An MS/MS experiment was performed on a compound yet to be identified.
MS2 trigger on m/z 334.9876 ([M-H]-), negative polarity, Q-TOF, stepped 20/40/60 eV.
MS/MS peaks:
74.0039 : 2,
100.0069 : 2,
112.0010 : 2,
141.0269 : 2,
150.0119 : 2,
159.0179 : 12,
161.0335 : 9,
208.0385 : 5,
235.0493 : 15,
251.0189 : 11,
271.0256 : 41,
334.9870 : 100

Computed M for [M-H]-: 334.9876 + 1.0073 = 335.9949
Of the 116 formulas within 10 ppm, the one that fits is C12H8ClF3N2O2S (+0.5 ppm, RDBE 8).
Interpreting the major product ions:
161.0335 C6H4F3N2-, loss of C6H3ClO2S
159.0179 C6H2F3N2-, loss of C6H5ClO2S
The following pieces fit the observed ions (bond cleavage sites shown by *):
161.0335 *Nc1cc(C(F)(F)F)ccn1
159.0179 *Nc1cc(C(F)(F)F)ccn1
Formula C12H8ClF3N2O2S - structure FC(F)(F)c1ccnc(NS(=O)(=O)c2ccccc2Cl)c1.
